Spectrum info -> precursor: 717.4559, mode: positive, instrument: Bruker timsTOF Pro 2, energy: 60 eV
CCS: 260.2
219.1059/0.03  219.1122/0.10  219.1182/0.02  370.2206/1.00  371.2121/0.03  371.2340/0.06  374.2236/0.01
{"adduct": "[2M+Na]+", "formula": "C18H29N5O2", "rdbe": "7", "groups": "amide, urea, piperidine, pyrazole", "smiles": "CC(=O)N1CCC(CCNC(=O)N2CCCCC2c2cn[nH]c2)CC1"}
